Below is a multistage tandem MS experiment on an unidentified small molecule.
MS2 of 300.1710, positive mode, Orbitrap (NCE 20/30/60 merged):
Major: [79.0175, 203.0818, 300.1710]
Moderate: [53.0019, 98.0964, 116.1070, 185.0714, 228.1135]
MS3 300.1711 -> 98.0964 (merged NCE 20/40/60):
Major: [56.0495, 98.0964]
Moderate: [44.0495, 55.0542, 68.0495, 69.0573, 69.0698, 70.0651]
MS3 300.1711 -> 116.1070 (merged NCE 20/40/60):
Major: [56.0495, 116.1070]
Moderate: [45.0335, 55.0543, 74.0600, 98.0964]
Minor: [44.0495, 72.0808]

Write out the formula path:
C17H22N3O2+ -(C11H10N2O2)-> C6H12N+
C17H22N3O2+ -(C11H8N2O)-> C6H14NO+
1. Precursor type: [M+H]+
2. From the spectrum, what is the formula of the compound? C17H21N3O2
3. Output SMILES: CCC1CN(C(=O)c2cc(Cc3ccccc3)[nH]n2)CCO1
